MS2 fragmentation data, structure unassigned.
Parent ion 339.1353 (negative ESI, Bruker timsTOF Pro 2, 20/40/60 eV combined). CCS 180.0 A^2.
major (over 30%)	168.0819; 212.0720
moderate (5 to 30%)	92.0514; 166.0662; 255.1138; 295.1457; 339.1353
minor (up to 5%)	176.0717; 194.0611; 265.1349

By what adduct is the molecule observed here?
[M-H]-
What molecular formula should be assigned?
C19H20N2O4
Translate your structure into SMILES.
O=C(O)CC1CN(C(=O)c2ccccc2Nc2ccccc2)CCO1
